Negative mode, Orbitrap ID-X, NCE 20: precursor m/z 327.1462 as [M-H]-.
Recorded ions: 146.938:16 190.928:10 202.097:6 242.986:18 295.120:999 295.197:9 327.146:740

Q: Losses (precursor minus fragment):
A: CH4O (methanol) to 295.120
Q: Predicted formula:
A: C17H20N4O3
Q: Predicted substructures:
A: amide, methoxy, pyridine, pyrazole
Q: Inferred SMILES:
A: c1(=O)[nH]ccc(OC)c1C(=O)Nc1cc(C2CC3CCC2C3)[nH]n1
